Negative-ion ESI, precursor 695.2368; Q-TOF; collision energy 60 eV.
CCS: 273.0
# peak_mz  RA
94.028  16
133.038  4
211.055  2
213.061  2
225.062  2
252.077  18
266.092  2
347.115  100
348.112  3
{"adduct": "[2M-H]-", "neutral_mass": "348.1222", "formula": "C19H16N4O3", "fragments": "347.115 C19H15N4O3-; 252.077 C14H10N3O2-; 94.028 C5H4NO-", "smiles": "O=C(NCc1ccccn1)c1cccc(NC(=O)c2ccc(O)nc2)c1"}
